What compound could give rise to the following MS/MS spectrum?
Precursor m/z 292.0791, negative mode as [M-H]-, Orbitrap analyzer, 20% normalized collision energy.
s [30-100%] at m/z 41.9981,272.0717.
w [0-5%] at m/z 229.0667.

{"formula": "C15H13F2NO3", "class": "Benzenoids > Benzene and substituted derivatives > Diphenylethers", "smiles": "CCc1cc(O)c(Oc2ccc(C(N)=O)cc2F)cc1F"}
